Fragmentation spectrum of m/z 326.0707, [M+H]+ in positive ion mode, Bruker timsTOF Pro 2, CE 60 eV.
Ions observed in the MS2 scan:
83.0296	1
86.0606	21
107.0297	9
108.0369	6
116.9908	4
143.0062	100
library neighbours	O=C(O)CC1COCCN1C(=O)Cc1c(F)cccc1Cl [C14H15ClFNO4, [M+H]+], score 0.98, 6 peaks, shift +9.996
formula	C14H13ClFN3O3
precursor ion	C14H14ClFN3O3+
smiles	O1CCN(C(=O)Cc2c(F)cccc2Cl)C(c2ncon2)C1
